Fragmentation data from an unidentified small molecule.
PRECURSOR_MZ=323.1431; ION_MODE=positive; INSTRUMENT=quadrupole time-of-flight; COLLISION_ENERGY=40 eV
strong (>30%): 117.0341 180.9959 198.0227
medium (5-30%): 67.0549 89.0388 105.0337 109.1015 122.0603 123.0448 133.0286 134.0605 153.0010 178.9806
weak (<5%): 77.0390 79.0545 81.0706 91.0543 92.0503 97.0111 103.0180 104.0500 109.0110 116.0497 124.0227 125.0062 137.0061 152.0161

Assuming [M+H-H2O]+, subtracting the adduct gives 323.1431 + 17.0033 = 340.1464 Da for the neutral.
10 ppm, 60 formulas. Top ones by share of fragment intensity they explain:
C9H24N8O2S2 +0.1 ppm, 76%
C16H22ClFN4O -0.7 ppm, 70%
C14H18F2N6O2 +1.3 ppm, 66%
C16H24N2O4S +2.1 ppm, 99%
C11H25ClN6O2S +4.6 ppm, 77%
The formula C16H24N2O4S best accounts for the observed fragments, at +2.1 ppm and RDBE 6.
Peak-by-peak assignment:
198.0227 C8H8NO3S+, loss of C8H15N
180.9959 C8H5O3S+, loss of C8H18N2
153.0010 C7H5O2S+, loss of C9H18N2O
134.0605 C8H8NO+, loss of C8H15NO2S
117.0341 C8H5O+, loss of C8H18N2O2S
109.1015 C8H13+, loss of C8H10N2O3S
89.0388 C7H5+, loss of C9H18N2O3S
Rough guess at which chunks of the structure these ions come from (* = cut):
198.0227 *C(=O)c1cccc(S(N)(=O)=O)c1C
180.9959 *C(=O)c1cccc(S(*)(=O)=O)c1C
153.0010 *c1cccc(S(*)(=O)=O)c1C
134.0605 *NC(=O)c1cccc(*)c1C
Solution: N-[(1-hydroxycycloheptyl)methyl]-2-methyl-3-sulfamoylbenzamide (C16H24N2O4S), SMILES C1(O)(CNC(=O)c2cccc(S(N)(=O)=O)c2C)CCCCCC1.
